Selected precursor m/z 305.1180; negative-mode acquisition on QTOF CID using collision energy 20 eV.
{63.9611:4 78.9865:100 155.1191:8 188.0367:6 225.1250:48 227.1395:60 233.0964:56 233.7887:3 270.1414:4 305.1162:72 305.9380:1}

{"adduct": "[M-H]-", "candidate_formulas": "C12H22N2O5S (+1.1 ppm), C13H15FN6O2 (+4.0 ppm), C12H23ClN4OS (-9.3 ppm), C16H22N2S2 (+9.3 ppm); 42 CHNOPSFCl formulas within 10 ppm", "formula": "C12H22N2O5S", "rdbe": "3", "smiles": "CCN(CCC(=O)O)C(=O)C1CCCCN1S(C)(=O)=O"}
